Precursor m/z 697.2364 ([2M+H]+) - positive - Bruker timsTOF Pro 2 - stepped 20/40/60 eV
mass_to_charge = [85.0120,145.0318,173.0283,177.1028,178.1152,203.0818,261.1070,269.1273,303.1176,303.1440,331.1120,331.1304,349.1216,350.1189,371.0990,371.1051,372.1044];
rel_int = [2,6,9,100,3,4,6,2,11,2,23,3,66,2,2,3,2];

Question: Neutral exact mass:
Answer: 348.1144
Question: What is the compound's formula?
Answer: C17H20N2O4S
Question: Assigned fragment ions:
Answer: 349.1216 C17H21N2O4S+, 203.0818 C11H11N2O2+, 177.1028 C10H13N2O+, 145.0318 C6H9O2S+
Question: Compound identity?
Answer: 3-({[3-(2-oxopyrrolidin-1-yl)phenyl]carbamoyl}methyl)thiolane-3-carboxylic acid
Question: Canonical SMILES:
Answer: O=C(CC1(C(=O)O)CCSC1)Nc1cccc(N2CCCC2=O)c1
